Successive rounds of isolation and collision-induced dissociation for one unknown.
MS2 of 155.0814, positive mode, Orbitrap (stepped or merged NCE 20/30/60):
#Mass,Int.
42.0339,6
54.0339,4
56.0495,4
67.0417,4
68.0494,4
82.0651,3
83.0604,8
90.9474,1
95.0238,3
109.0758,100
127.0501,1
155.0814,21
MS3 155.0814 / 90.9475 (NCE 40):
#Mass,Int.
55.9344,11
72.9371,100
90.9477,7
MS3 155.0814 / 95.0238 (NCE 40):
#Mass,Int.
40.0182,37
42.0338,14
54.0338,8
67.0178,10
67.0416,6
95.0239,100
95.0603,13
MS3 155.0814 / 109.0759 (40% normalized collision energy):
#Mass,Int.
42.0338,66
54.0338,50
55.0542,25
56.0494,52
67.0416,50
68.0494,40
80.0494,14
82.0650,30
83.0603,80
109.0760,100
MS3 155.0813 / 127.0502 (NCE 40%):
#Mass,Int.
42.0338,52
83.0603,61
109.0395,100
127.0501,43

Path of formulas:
C7H11N2O2+, minus C3H8O gives C4H3N2O+
C7H11N2O2+, minus CH2O2 gives C6H9N2+
C7H11N2O2+, minus C2H4 gives C5H7N2O2+
{"adduct": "[M+H]+", "formula": "C7H10N2O2", "smiles": "Cc1cnn(C(C)C(=O)O)c1"}
